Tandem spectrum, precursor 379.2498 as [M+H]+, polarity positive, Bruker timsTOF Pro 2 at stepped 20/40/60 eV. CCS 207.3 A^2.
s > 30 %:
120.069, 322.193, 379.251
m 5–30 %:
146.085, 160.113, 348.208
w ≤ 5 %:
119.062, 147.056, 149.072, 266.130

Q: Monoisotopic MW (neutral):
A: 378.2420
Q: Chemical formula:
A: C23H30N4O
Q: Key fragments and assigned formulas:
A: 322.193 C20H24N3O+, 160.113 C11H14N+, 120.069 C7H8N2+
Q: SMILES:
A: CN1CCN(c2cc(C(=O)N3CCc4cc(C(C)(C)C)ccc43)ccn2)CC1
